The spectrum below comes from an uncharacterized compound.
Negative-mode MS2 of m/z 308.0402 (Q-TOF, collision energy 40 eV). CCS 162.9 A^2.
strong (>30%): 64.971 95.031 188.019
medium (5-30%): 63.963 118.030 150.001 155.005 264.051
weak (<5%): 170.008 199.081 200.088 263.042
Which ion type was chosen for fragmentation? [M-H]-
What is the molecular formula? C14H12FNO4S
Report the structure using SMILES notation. O=C(O)c1cccc(S(=O)(=O)NCc2ccccc2F)c1
